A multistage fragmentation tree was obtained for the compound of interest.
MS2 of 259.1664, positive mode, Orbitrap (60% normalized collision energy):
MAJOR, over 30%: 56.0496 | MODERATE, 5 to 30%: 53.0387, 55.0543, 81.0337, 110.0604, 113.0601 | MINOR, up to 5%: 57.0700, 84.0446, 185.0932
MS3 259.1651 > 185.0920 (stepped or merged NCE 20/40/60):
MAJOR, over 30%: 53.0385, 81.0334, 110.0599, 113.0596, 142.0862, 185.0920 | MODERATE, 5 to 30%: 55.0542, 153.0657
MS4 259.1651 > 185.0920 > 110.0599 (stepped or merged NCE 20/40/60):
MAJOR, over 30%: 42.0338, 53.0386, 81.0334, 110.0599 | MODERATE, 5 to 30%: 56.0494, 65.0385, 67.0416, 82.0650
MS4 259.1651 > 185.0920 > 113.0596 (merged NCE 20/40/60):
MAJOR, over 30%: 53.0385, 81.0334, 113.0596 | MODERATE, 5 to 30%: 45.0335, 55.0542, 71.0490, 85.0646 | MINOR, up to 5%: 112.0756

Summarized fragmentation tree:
C12H23N2O4+ -(C4H10O)-> C8H13N2O3+ -(C2H5NO2)-> C6H8NO+
C12H23N2O4+ -(C4H10O)-> C8H13N2O3+ -(C2H4N2O)-> C6H9O2+
{"adduct": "[M+H]+", "formula": "C12H22N2O4", "smiles": "COC(=O)C1CN(C(=O)OC(C)(C)C)CCC1N"}
